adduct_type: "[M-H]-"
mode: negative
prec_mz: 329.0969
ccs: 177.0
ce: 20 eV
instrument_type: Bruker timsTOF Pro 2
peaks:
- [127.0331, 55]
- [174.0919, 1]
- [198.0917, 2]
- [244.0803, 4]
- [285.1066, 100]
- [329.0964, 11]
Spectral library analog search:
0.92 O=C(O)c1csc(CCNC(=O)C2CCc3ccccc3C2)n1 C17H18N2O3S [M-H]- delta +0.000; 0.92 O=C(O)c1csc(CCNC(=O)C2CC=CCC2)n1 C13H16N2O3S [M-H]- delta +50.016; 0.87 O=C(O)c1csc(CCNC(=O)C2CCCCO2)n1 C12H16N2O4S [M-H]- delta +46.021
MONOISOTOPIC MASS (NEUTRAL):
330.1038
Formulas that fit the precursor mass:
C17H18N2O3S (+1.1 ppm), C11H20F2N2O5S (-5.8 ppm), C9H23ClN6OS2 (-6.5 ppm), C8H17F2N6O4P (+7.5 ppm), C9H15ClN10O2 (-7.9 ppm); 74 CHNOPSFCl formulas within 10 ppm
Formula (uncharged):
C17H18N2O3S
Note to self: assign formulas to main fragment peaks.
285.1066 C16H17N2OS-, 127.0331 C5H7N2S-
Unsaturation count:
10
Top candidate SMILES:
O=C(O)c1csc(CCNC(=O)C2CCCc3ccccc32)n1
